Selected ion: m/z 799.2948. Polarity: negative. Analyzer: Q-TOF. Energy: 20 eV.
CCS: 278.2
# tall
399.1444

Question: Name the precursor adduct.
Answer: [2M-H]-
Question: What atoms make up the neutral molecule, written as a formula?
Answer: C21H19F3N4O
